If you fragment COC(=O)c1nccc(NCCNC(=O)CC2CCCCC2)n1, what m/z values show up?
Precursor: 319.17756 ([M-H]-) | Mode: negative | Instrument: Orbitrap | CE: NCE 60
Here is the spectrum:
{41.99805/5 CNO-|67.02971/5 C3H3N2-|92.02489/18 C4H2N3-|94.04058/21 C4H4N3-|124.05102/5 C5H6N3O-|152.04592/100 C6H6N3O2-|166.06157/9 C7H8N3O2-|195.08813/37 C8H11N4O2-}
